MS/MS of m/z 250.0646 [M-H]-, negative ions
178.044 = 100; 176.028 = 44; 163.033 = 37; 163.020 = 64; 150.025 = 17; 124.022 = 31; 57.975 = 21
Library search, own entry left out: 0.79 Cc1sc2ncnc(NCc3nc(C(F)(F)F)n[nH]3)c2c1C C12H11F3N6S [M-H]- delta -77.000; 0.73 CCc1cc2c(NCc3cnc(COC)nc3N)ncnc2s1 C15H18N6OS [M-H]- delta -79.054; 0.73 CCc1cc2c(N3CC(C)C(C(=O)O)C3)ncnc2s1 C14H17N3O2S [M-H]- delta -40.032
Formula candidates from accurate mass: C6H14ClN7S (-0.5 ppm), C9H15FNO4P (-1.6 ppm), C13H14ClNO2 (+2.3 ppm), C11H13N3O2S (-3.9 ppm); 10 CHNOPSFCl formulas within 5 ppm
Give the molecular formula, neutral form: C11H13N3O2S
Top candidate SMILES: Cc1sc2ncnc(NC(C)C(=O)O)c2c1C
Which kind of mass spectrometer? Orbitrap ID-X
CE: NCE 60%
